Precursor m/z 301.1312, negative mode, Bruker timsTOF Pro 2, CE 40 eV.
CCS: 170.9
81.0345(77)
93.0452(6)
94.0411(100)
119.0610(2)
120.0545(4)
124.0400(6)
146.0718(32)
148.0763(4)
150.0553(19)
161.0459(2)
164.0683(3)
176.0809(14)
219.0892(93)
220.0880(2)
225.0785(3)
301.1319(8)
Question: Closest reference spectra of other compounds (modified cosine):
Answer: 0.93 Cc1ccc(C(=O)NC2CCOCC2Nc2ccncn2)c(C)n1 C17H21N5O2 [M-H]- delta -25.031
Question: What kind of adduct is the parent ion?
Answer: [M-H]-
Question: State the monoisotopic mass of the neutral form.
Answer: 302.1379
Question: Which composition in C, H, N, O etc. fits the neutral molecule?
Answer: C15H18N4O3
Question: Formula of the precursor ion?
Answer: C15H17N4O3-
Question: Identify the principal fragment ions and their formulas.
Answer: 219.0892 C10H11N4O2-; 176.0809 C9H10N3O-; 150.0553 C8H8NO2-; 146.0718 C8H8N3-; 124.0400 C6H6NO2-; 94.0411 C4H4N3-; 93.0452 C5H5N2-; 81.0345 C5H5O-
Question: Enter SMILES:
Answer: Cc1cocc1C(=O)NC1CCOCC1Nc1ccncn1
